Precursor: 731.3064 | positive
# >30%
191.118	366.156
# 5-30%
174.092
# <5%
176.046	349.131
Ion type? [2M+H]+
Neutral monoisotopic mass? 365.1488
Predicted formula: C19H19N5O3
SMILES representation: Cn1ncc2c(O)c(C(=O)NCc3cccc(N4CCCC4=O)c3)cnc21
Which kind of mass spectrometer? Bruker timsTOF Pro 2
Energy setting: 40 eV
Collision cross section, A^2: 255.0
